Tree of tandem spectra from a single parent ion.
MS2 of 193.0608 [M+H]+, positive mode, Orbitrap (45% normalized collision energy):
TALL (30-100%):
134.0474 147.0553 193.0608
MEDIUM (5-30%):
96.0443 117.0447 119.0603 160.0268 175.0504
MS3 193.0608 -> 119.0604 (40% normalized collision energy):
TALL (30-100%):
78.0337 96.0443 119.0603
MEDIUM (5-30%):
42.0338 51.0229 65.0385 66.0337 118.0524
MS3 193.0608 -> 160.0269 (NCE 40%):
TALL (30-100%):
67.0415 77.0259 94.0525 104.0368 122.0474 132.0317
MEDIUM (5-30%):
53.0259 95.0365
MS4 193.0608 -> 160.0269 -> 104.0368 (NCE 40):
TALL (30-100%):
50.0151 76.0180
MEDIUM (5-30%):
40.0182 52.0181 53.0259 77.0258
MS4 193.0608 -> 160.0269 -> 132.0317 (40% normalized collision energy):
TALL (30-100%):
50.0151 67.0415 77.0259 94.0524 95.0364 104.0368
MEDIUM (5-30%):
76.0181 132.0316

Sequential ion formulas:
C9H9N2O3+ -(C2H2O3)-> C7H7N2+
C9H9N2O3+ -(CH5O)-> C8H4N2O2+ -(C2O2)-> C6H4N2+
C9H9N2O3+ -(CH5O)-> C8H4N2O2+ -(CO)-> C7H4N2O+
Question: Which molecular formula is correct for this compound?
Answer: C9H8N2O3
Question: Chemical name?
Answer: 7-METHOXYIMIDAZO[1,2-A]PYRIDINE-8-CARBOXYLIC ACID
Question: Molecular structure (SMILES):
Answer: COc1ccn2ccnc2c1C(=O)O
